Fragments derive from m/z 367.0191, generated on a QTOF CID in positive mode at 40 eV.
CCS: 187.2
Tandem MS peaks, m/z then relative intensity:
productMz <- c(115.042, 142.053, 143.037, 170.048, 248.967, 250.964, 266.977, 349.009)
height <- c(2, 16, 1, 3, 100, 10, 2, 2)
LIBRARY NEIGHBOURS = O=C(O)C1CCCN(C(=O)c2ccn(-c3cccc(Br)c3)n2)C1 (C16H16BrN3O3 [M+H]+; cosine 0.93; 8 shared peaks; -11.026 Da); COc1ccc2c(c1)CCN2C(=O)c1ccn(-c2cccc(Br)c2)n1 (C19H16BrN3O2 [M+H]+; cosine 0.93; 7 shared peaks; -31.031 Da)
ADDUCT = [M+H]+
FORMULA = C17H11BrN4O
GROUPS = amide; nitrile; benzene ring; pyrazole; aryl bromide
SMILES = N#Cc1ccc(NC(=O)c2ccn(-c3cccc(Br)c3)n2)cc1
